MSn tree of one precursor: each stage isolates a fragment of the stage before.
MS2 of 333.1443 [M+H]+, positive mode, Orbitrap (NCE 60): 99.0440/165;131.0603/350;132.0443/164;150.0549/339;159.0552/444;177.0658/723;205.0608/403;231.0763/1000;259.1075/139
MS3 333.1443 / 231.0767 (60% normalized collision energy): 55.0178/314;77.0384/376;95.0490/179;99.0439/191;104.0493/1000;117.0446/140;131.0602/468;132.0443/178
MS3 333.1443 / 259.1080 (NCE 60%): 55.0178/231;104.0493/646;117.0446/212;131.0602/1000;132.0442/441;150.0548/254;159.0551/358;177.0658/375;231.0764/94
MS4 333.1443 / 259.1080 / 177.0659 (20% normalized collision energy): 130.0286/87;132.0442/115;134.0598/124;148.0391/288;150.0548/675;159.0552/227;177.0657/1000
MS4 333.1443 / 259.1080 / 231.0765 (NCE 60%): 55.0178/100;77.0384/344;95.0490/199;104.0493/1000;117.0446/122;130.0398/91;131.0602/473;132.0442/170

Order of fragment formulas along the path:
C17H21N2O5+, minus C5H10O2 gives C12H11N2O3+
C17H21N2O5+, minus C3H6O2 gives C14H15N2O3+, minus C5H6O gives C9H9N2O2+
C17H21N2O5+, minus C3H6O2 gives C14H15N2O3+, minus C2H4 gives C12H11N2O3+
formula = C17H20N2O5
smiles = CCOC(=O)C(CC)c1cc2n(c(=O)c1C#N)CCC21OCCO1
